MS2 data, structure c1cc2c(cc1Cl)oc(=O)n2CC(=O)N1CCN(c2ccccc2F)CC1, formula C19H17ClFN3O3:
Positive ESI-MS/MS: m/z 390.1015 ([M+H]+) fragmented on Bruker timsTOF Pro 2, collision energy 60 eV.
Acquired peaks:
tall | 102.034 [C7H4N+] 111.000 138.011 138.072 [C8H9FN+] 182.001
medium | 75.023 [C6H3+] 122.041 [C7H5FN+] 139.009 149.064 [C9H8FN+] 150.072 [C9H9FN+] 160.076
short | 130.040 181.114 [C10H14FN2+]
